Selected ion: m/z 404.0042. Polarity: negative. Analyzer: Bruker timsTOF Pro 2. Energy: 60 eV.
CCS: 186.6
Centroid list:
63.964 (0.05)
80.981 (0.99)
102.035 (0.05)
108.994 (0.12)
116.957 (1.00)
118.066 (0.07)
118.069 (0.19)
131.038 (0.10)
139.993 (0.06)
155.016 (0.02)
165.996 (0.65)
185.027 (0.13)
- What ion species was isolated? [M+HCOO]-
- Molecular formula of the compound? C14H14ClNO4S2
- Give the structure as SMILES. O=S(=O)(CCO)c1ccc(CNC(=O)c2ccc(Cl)s2)cc1
